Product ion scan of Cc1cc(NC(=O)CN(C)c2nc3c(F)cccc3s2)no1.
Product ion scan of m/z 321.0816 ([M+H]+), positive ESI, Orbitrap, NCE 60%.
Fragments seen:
+++ >30% | 154.0122 195.0388
++ 5-30% | 162.0122 168.0280
+ <5% | 134.0061 223.0339
